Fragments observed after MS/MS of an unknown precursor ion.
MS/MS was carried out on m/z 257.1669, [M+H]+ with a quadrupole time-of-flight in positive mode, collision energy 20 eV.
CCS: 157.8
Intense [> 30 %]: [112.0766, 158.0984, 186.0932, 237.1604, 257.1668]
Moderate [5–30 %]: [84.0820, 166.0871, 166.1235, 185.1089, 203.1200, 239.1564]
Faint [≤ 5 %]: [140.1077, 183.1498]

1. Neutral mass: 256.1587
2. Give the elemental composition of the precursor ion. C13H22FN2O2+
3. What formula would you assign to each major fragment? 237.1604 C13H21N2O2+; 186.0932 C9H13FNO2+; 112.0766 C6H10NO+
4. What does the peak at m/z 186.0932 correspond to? C9H13FNO2+
5. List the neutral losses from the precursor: FH (hydrogen fluoride) to 237.1604
6. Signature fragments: 84.0820 = tetrahydropyridinium (piperidine type)
7. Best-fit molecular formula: C13H21FN2O2
8. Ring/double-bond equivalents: 4
9. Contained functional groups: amide; piperidine
10. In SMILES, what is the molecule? O=C(NCC1CC1)C1CCCN(C(=O)CCF)C1
